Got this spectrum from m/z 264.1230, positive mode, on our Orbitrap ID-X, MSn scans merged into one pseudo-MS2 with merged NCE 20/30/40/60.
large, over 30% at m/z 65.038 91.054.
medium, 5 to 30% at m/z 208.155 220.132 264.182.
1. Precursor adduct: [M+H]+
2. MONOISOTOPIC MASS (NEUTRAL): 263.1158
3. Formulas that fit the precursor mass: C14H17NO4 (-0.1 ppm), C8H18N5O3P (+3.8 ppm), C11H18FNO5 (-4.5 ppm); 8 CHNOPSFCl formulas within 5 ppm
4. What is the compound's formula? C14H17NO4
5. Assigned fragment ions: 220.132 C13H18NO2+; 91.054 C7H7+; 65.038 C5H5+
6. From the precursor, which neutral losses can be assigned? CO2 (carbon dioxide) to 220.132
7. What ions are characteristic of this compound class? 91.054 = benzyl/tropylium
8. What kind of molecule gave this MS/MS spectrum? Benzenoids > Benzene and substituted derivatives
9. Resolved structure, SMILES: N1(C(=O)OCc2ccccc2)CCCCC1C(=O)O
10. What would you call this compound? (S)-1-N-Cbz-Pipecolinic acid
